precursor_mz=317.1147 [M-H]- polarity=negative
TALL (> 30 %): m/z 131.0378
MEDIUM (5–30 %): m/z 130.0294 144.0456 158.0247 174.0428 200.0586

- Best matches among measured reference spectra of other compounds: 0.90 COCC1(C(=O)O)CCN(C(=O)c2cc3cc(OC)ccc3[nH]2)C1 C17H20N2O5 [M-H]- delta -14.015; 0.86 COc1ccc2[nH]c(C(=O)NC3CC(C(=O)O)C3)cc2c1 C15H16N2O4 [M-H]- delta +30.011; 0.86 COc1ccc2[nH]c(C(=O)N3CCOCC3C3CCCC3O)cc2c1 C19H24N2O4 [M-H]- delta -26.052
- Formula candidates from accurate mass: C16H18N2O5 (+1.3 ppm), C13H19FN2O6 (-2.3 ppm), C11H19ClN6O3 (+4.0 ppm), C11H24FO7P (-7.5 ppm); 57 CHNOPSFCl formulas within 10 ppm
- Formula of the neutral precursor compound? C16H18N2O5
- Annotation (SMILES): COc1ccc2[nH]c(C(=O)N3CCC(OC)(C(=O)O)C3)cc2c1
- Identity: 3-methoxy-1-(5-methoxy-1H-indole-2-carbonyl)pyrrolidine-3-carboxylic acid
- Instrument: Bruker timsTOF Pro 2
- CE: 60 eV
- Collision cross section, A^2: 175.9
